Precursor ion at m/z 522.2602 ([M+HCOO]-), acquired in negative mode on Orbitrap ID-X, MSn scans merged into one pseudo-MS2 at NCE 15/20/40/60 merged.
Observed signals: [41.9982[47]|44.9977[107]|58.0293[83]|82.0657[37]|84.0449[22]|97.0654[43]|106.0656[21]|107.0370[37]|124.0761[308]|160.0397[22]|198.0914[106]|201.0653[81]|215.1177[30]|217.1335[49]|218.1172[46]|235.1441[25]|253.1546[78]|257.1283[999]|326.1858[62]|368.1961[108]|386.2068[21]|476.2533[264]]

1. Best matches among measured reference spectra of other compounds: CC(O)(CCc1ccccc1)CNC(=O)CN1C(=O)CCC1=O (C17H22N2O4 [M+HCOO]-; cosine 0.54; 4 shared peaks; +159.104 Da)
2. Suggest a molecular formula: C28H35N3O4
3. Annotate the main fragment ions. 476.2533 C28H34N3O4-; 368.1961 C21H26N3O3-; 257.1283 C15H17N2O2-; 198.0914 C13H12NO-; 124.0761 C7H10NO-
4. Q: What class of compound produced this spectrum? Benzene and substituted derivatives / Benzoic acids and derivatives
5. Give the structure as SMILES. c1cccc(CNC(=O)C2(N(C(=O)c3ccc(OC)cc3)C3CCCC3)CCN(C(C)=O)CC2)c1
6. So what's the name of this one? 1-ACETYL-N-BENZYL-4-(N-CYCLOPENTYL4-METHOXYBENZAMIDO)PIPERIDINE-4-CARBOXAMIDE
